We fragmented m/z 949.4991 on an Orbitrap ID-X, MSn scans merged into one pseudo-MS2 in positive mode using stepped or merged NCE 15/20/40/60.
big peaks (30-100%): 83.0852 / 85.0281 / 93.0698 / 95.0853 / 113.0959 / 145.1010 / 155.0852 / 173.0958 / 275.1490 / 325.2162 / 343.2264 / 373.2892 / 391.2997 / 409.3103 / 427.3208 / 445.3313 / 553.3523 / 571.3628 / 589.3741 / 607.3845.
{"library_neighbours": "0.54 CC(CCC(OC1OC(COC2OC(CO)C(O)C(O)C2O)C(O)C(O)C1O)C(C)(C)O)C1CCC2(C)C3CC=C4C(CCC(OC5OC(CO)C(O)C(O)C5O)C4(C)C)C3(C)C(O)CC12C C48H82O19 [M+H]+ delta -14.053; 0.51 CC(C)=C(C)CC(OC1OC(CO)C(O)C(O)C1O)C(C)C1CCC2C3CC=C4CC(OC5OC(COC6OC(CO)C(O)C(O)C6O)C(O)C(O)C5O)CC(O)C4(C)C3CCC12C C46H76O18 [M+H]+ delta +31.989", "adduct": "[M+H]+", "neutral_mass": "948.4930", "formula": "C46H76O20", "smiles": "CC(C)=C(C)CC(O)C(C)C1CCC2C3C4OC4C4(O)CC(OC5OC(CO)C(OC6OC(CO)C(OC7OC(CO)C(O)C(O)C7O)C(O)C6O)C(O)C5O)CC(O)C4(C)C3CCC12C"}
